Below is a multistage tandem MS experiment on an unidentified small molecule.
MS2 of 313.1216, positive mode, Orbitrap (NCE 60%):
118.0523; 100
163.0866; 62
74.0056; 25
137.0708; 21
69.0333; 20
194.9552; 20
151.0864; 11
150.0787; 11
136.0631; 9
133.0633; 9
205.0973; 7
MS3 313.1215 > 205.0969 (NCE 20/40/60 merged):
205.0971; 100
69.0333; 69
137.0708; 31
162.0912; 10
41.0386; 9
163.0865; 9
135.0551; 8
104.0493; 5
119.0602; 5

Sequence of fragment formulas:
C14H21N2O4S+ -(C3H8O2S)-> C11H13N2O2+
ADDUCT	[M+H]+
FORMULA	C14H20N2O4S
SMILES	COc1cc(NS(=O)(=O)C(C)C)ccc1N1CCCC1=O
